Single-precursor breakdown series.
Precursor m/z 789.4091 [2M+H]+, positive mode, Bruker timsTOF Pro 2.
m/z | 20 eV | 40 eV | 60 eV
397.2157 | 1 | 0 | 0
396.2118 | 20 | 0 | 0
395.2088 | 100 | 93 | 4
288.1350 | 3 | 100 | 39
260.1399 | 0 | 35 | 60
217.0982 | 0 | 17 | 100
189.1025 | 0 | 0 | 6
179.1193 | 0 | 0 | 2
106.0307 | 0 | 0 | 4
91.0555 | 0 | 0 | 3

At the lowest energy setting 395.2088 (C22H27N4O3+) is the base peak; at the highest, 217.0982 (C12H13N2O2+) is.
- Identify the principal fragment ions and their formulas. 395.2088 C22H27N4O3+; 288.1350 C15H18N3O3+; 260.1399 C14H18N3O2+; 217.0982 C12H13N2O2+
- What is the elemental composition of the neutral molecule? C22H26N4O3
- Compound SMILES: CC(NC(=O)C1CCCN(C(=O)c2ccncc2)C1)C(=O)NCc1ccccc1
